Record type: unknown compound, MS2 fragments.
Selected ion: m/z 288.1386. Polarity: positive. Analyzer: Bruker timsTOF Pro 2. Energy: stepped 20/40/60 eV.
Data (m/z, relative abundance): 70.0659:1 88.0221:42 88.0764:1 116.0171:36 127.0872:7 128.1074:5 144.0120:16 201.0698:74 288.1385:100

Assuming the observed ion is [M+H]+, M is 288.1386 - 1.0073 = 287.1313 Da.
26 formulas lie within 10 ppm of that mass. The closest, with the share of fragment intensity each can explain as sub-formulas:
C10H15F2N7O +2.5 ppm, 57%
C12H21N3O3S +3.3 ppm, 100%
C7H22ClN7OS +6.3 ppm, 76%
Final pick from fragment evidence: C12H21N3O3S, at +3.3 ppm, RDBE 4.
Interpreting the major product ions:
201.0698 C8H13N2O2S+, loss of morpholine (C4H9NO)
144.0120 C5H6NO2S+, loss of C7H16N2O
128.1074 C7H14NO+, loss of C5H8N2O2S
127.0872 C6H11N2O+, loss of C6H11NO2S
116.0171 C4H6NOS+, loss of C8H16N2O2
88.0221 C3H6NS+, loss of C9H16N2O3
Substructures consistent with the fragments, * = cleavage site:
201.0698 *C(C)CNC(=O)CN1CSCC1=O
144.0120 *C(=O)CN1CSCC1=O
128.1074 *CC(C)N1CCOCC1
127.0872 *NCC(*)N1CCOCC1
Formula C12H21N3O3S - structure CC(CNC(=O)CN1CSCC1=O)N1CCOCC1.
